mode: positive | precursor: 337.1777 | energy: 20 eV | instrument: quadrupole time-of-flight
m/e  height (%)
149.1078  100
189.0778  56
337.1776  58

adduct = [M+H]+
neutral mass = 336.1699
formula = C18H20N6O
fragments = 189.0778 C9H9N4O+; 149.1078 C9H13N2+
smiles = Cc1cc(C)n2nc(CC(=O)N3CCCC3c3ccccn3)nc2n1
